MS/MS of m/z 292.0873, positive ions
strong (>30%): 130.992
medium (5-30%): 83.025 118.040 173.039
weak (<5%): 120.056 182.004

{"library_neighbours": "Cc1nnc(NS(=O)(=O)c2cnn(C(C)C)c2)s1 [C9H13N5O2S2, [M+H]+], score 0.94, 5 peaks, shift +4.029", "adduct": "[M+H]+", "formula": "C12H13N5O2S", "smiles": "CC(C)n1cc(S(=O)(=O)Nc2ccnc(C#N)c2)cn1", "name": "N-(2-cyanopyridin-4-yl)-1-(propan-2-yl)-1H-pyrazole-4-sulfonamide", "instrument": "Bruker timsTOF Pro 2", "collision_energy": "40 eV"}
